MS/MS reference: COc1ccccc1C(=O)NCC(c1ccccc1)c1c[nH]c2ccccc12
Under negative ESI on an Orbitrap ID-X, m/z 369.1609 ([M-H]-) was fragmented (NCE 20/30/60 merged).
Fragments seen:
41.9979  41.3
132.0445  6.0
150.0548  30.7
205.0882  32.6
206.0958  4.4
220.0754  18.7
369.1588  100.0
